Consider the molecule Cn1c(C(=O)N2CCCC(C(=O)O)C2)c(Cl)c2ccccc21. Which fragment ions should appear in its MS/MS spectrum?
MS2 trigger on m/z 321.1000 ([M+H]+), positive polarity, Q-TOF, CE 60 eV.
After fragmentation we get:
123.000 [100]
164.027 [14] [C9H7ClN+]
192.022 [7] [C10H7ClNO+]
CCS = 168.1
